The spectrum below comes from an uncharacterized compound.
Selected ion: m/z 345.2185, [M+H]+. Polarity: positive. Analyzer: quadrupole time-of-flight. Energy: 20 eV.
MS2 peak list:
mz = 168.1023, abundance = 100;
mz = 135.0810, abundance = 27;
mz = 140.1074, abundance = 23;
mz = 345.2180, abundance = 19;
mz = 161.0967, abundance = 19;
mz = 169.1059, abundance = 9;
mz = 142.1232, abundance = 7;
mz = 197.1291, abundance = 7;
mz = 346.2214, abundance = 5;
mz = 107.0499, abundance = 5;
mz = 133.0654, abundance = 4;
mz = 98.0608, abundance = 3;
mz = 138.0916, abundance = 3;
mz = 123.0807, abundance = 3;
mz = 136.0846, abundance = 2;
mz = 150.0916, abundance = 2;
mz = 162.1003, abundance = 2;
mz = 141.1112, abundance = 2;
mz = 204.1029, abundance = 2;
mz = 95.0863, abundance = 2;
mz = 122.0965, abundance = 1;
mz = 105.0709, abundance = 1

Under [M+H]+, neutral M equals 345.2185 - 1.0073 = 344.2112 Da.
Entry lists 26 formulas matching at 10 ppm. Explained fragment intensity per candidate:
C17H29FN2O4 +0.3 ppm, 82%
C20H28N2O3 +3.6 ppm, 93%
C14H29N6O2P +6.6 ppm, 91%
C13H25FN8O2 +8.1 ppm, 91%
Fragment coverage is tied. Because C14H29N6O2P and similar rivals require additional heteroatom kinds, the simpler C20H28N2O3 is chosen (+3.6 ppm; RDBE 8).
Proposed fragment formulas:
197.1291 C10H17N2O2+, loss of C10H12O
168.1023 C9H14NO2+, loss of C11H15NO
161.0967 C11H13O+, loss of C9H16N2O2
142.1232 C8H16NO+, loss of C12H13NO2
140.1074 C8H14NO+, loss of C12H15NO2
135.0810 C9H11O+, loss of C11H18N2O2
133.0654 C9H9O+, loss of C11H20N2O2
107.0499 C7H7O+, loss of C13H22N2O2
98.0608 C5H8NO+, loss of C15H21NO2
Spectrum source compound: CCOc1ccc(C2CC2NC(=O)N2CCC(C3CCOC3)C2)cc1, C20H28N2O3.
